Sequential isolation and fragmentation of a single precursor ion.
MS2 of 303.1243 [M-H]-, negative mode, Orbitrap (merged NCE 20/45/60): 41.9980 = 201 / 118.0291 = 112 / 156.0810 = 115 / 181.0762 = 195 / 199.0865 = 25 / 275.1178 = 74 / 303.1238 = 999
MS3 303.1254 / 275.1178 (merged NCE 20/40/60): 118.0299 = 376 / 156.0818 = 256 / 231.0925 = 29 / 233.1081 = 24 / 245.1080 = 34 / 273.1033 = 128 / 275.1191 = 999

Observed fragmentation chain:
C18H15N4O-, minus N2 gives C18H15N2O-
Formula	C18H16N4O
Smiles	Cc1ccc2nc(C)c(C(=O)NN=Cc3cccnc3)cc2c1
